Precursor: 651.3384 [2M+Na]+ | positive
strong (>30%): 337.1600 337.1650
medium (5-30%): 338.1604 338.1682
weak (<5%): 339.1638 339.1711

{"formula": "C17H22N4O2", "instrument": "Bruker timsTOF Pro 2", "collision_energy": "20 eV", "ccs": "270.2"}
